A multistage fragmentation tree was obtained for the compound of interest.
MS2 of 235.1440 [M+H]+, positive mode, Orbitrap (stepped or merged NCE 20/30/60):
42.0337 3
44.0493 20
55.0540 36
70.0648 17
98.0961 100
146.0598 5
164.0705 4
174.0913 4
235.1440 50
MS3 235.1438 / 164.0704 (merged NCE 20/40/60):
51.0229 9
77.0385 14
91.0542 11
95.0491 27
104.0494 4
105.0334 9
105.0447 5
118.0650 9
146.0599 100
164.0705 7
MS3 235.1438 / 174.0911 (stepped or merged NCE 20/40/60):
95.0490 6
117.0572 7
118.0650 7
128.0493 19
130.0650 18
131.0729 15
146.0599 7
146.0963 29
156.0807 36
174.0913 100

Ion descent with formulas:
C13H19N2O2+, minus C4H9N gives C9H10NO2+
C13H19N2O2+, minus C2H7NO gives C11H12NO+
Question: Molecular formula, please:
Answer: C13H18N2O2
Question: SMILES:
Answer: OC(=O)c1ccccc1NC1CCN(C)CC1
